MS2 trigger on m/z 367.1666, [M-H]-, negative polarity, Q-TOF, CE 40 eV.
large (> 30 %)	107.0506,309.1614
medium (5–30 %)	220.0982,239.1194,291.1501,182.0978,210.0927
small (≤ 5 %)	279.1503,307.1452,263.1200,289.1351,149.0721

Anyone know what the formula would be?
C21H24N2O4
Output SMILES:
Cc1cccc(OCC(=O)Nc2cccc(C(=O)N3CCCC(O)C3)c2)c1
